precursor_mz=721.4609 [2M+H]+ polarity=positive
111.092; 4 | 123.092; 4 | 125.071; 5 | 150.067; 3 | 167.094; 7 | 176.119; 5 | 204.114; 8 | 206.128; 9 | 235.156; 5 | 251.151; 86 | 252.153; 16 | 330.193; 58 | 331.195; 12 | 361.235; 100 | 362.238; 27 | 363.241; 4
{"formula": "C18H28N6O2", "smiles": "Cc1nn(C)c(C)c1C1C(NCc2noc(C(C)(C)C)n2)CC(=O)N1C", "instrument": "Bruker timsTOF Pro 2", "collision_energy": "stepped 20/40/60 eV", "ccs": "280.8"}
